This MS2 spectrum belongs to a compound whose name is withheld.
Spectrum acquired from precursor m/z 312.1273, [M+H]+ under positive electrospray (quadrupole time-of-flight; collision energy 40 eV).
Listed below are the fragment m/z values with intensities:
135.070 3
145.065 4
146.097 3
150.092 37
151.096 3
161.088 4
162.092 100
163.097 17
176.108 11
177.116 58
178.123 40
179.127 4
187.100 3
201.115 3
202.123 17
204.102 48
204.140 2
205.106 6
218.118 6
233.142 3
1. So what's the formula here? C15H21NO4S
2. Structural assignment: COc1ccc(C)c2c1N(C(=O)C(C)S(C)(=O)=O)CCC2
3. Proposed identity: 2-methanesulfonyl-1-(8-methoxy-5-methyl-1,2,3,4-tetrahydroquinolin-1-yl)propan-1-one
